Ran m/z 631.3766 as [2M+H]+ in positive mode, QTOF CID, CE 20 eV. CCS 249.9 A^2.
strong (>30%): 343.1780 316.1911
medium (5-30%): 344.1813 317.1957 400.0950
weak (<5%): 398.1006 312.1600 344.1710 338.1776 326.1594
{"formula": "C19H25NO3", "smiles": "CC1CN(C(=O)CC2CCc3ccccc3C2)CCC1C(=O)O"}
